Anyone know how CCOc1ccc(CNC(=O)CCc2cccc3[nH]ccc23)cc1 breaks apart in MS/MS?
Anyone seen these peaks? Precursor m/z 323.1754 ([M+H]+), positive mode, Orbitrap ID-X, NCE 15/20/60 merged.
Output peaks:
+++ [> 30 %]: m/z 135.0802	107.0487
++ [5–30 %]: m/z 201.1022	172.0756	130.0647
